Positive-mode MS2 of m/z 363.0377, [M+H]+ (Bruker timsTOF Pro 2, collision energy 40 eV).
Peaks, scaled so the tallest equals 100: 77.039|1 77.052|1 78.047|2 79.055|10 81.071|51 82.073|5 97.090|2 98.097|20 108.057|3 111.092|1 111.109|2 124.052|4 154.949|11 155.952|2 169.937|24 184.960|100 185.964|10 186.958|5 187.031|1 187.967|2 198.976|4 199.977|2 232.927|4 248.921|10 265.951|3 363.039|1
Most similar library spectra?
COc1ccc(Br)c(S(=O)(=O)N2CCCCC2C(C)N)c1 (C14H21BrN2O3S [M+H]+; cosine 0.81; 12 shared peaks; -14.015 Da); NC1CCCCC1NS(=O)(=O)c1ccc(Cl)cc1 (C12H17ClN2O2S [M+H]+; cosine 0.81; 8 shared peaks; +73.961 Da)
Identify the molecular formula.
C13H19BrN2O3S
Give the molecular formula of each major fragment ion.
248.921 C7H6BrO3S+, 232.927 C7H6BrO2S+, 184.960 C7H6BrO+, 169.937 C6H3BrO+, 154.949 C6H4Br+, 98.097 C6H12N+, 81.071 C6H9+, 79.055 C6H7+
Double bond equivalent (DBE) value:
5
In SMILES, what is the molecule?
COc1ccc(Br)c(S(=O)(=O)NC2CCCC2CN)c1
